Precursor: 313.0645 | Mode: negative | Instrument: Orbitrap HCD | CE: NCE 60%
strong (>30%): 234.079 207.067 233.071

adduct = [M-H]-
formula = C16H14N2O3S
smiles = COc1ccc2cc(S(=O)(=O)Nc3ccccn3)ccc2c1
name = 6-methoxy-N-(2-pyridinyl)-2-naphthalenesulfonamide
